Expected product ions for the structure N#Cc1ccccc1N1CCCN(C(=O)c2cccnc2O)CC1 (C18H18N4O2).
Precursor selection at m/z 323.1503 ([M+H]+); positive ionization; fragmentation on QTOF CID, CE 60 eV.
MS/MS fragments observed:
Big peaks, over 30%:
94.029, 122.024
Mid-size peaks, 5 to 30%:
66.034, 67.018, 131.061, 145.077
Small peaks, up to 5%:
104.050, 118.065, 121.040, 128.050, 130.065, 159.092
Collision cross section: 170.8
